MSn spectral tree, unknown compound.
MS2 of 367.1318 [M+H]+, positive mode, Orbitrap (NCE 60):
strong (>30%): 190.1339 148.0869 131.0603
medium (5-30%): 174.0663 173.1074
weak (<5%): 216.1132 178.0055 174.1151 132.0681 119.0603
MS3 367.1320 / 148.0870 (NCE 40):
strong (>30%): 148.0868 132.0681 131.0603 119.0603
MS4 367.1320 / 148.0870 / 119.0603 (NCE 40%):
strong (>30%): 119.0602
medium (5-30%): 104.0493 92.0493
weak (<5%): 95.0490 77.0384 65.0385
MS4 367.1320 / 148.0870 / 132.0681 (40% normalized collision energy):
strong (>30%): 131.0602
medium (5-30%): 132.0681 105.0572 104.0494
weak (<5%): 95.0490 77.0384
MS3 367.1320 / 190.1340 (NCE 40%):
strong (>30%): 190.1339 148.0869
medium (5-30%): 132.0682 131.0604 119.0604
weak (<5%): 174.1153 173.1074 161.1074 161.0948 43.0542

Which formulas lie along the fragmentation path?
C20H20ClN4O+, minus C12H10ClNO gives C8H10N3+, minus CH3N gives C7H7N2+
C20H20ClN4O+, minus C12H10ClNO gives C8H10N3+, minus H2N gives C8H8N2+
C20H20ClN4O+, minus C9H4ClNO gives C11H16N3+
formula	C20H19ClN4O
smiles	CCCn1cnc2cc(CNC(=O)c3cc4cc(Cl)ccc4[nH]3)ccc21
name	5-CHLORO-N-[(1-PROPYL-1H-1,3-BENZODIAZOL-5-YL)METHYL]-1H-INDOLE-2-CARBOXAMIDE
